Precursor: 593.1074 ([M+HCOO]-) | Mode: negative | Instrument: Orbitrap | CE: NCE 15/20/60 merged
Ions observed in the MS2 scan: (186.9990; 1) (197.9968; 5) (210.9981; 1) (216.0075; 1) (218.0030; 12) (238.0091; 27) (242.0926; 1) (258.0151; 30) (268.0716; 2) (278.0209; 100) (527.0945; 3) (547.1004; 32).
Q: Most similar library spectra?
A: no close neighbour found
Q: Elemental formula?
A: C23H16F8N4O3
Q: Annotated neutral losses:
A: CH2O2 (formic acid from the adduct) to 547.1004
Q: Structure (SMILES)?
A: CNC(=O)c1cc(Oc2ccc(NC(=O)Nc3cc(C(F)(C(F)(F)F)C(F)(F)F)ccc3F)cc2)ccn1
Q: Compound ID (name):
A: APS6-45
